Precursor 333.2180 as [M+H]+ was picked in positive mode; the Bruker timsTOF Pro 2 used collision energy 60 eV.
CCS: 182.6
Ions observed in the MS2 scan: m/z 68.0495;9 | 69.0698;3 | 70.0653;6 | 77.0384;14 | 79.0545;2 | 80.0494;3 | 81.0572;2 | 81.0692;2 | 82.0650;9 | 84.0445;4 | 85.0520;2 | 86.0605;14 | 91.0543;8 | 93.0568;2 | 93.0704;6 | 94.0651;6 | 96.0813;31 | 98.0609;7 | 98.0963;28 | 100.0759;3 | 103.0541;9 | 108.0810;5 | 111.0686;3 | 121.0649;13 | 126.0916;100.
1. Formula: C19H28N2O3
2. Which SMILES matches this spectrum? CC(C)Oc1ccc(CCNC(=O)C2(N3CCOCC3)CC2)cc1
3. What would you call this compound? 1-(morpholin-4-yl)-N-{2-[4-(propan-2-yloxy)phenyl]ethyl}cyclopropane-1-carboxamide
